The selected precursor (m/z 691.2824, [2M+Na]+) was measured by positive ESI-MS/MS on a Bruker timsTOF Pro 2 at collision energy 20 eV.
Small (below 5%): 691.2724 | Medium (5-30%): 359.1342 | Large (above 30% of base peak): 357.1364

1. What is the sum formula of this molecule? C16H22N4O2S
